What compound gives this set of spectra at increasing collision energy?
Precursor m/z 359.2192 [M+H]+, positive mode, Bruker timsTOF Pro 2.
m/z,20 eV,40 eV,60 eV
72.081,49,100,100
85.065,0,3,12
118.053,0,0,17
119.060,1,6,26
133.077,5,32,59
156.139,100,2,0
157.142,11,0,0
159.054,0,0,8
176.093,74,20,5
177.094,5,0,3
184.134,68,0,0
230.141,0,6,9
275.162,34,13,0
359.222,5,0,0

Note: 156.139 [C9H18NO+] is the top peak at low CE, replaced by 72.081 [C4H10N+] once the energy is high.
- Peak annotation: 275.162 C13H19N6O+, 184.134 C10H18NO2+, 176.093 C8H10N5+, 156.139 C9H18NO+, 85.065 C5H9O+, 72.081 C4H10N+
- Top-ranked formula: C18H26N6O2
- Annotation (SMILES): CC(C)CC(=O)NC(C(=O)Nc1cccc(-c2nnnn2C)c1)C(C)C
